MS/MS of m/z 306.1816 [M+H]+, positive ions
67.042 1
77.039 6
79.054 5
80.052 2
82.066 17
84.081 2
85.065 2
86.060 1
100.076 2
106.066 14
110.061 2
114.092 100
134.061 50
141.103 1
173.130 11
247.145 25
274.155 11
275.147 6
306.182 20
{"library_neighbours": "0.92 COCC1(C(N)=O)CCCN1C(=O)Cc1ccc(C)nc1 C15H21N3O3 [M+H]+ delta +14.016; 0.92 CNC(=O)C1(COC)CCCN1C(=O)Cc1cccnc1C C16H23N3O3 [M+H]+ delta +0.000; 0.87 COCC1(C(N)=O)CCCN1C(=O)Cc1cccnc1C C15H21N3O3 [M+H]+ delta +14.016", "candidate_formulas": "C16H23N3O3 (+1.3 ppm), C15H28ClNO3 (-4.7 ppm), C9H20FN9O2 (+6.3 ppm); 15 CHNOPSFCl formulas within 10 ppm", "formula": "C16H23N3O3", "groups": "amide; methoxy; pyridine; pyrrolidine", "name": "2-(methoxymethyl)-N-methyl-1-[2-(6-methylpyridin-3-yl)acetyl]pyrrolidine-2-carboxamide", "smiles": "CNC(=O)C1(COC)CCCN1C(=O)Cc1ccc(C)nc1", "instrument": "Bruker timsTOF Pro 2", "collision_energy": "20/40/60 eV combined", "ccs": "173.7"}
